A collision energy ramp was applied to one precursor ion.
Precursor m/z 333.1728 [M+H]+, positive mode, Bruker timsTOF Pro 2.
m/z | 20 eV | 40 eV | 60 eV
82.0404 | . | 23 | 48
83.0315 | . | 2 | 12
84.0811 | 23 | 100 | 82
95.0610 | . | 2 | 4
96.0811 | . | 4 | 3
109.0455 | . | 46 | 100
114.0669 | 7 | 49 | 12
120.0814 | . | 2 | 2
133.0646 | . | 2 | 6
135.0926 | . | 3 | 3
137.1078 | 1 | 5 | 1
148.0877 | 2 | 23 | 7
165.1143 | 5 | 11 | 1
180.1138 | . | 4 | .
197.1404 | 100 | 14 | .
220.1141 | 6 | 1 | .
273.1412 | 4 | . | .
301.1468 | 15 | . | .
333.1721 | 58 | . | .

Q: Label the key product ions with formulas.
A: 301.1468 C16H18FN4O+; 114.0669 C4H8N3O+; 109.0455 C7H6F+; 84.0811 C5H10N+; 82.0404 C3H4N3+
Q: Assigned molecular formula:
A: C17H21FN4O2
Q: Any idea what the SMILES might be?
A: COCc1n[nH]c(C2CCCCN2C(=O)Cc2ccccc2F)n1
